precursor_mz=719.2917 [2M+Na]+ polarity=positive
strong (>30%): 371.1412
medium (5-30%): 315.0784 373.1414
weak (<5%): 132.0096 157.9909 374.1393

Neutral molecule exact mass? 348.1508. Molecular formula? C18H24N2O3S. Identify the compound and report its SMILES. CC(C)(C)S(=O)(=O)CCNC(=O)NCc1ccc2ccccc2c1. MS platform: Bruker timsTOF Pro 2. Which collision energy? 40 eV. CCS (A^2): 256.4.
